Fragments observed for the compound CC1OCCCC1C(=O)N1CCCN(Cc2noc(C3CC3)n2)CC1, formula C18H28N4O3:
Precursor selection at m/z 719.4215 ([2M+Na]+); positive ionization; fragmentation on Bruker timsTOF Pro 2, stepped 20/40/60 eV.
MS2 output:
<5%: 113.071 141.103 [C7H13N2O+] 196.134 [C11H18NO2+] 286.153 [C14H21N3NaO2+] 344.196
5-30%: 113.107 [C6H13N2+] 125.060 [C7H9O2+] 719.424
>30%: 239.176 [C13H23N2O2+] 371.206 [C18H28N4NaO3+]
Collision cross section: 264.1
